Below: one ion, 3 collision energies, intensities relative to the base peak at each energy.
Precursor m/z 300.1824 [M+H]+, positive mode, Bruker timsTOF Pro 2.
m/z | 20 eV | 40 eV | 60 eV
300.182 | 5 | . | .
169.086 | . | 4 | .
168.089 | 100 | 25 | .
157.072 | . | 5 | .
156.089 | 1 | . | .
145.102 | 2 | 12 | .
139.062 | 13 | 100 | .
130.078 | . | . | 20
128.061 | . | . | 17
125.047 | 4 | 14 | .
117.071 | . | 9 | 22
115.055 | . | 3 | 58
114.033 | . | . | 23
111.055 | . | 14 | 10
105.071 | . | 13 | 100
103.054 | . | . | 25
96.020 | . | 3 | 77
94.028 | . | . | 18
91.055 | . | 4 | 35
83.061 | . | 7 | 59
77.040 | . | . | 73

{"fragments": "168.089 C6H10N5O+, 145.102 C11H13+, 139.062 C5H7N4O+, 130.078 C10H10+, 128.061 C10H8+, 125.047 C4H5N4O+, 117.071 C9H9+, 115.055 C9H7+", "formula": "C16H21N5O", "smiles": "CC1(C)CN(C(=O)c2cn(CCN)nn2)C1c1ccccc1"}
